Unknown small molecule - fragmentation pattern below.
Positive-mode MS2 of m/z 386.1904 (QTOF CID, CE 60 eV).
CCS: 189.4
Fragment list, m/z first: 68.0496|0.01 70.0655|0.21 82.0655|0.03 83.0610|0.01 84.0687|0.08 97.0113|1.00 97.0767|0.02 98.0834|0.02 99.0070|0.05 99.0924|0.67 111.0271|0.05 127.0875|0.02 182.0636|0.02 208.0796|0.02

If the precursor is [M+H]+, then M = 386.1904 - 1.0073 = 385.1831 Da.
Taking C21H27N3O2S from the 73 candidates at 10 ppm (+1.9 ppm error, RDBE 10).
Observed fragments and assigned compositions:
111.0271 C6H7S+, loss of C15H21N3O2
99.0924 C5H11N2+, loss of C16H17NO2S
97.0113 C5H5S+, loss of C16H23N3O2
84.0687 C4H8N2+, loss of C17H20NO2S
82.0655 C5H8N+, loss of C16H20N2O2S
70.0655 C4H8N+, loss of C17H20N2O2S
Portions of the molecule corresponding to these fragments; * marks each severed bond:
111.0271 *CCc1cccs1
99.0924 *CN1CCN(*)CC1
97.0113 *Cc1cccs1
84.0687 *N1CCN(*)CC1
Annotation: Cc1cccc(C)c1NC(=O)CN1CCN(C(=O)CCc2cccs2)CC1, C21H27N3O2S
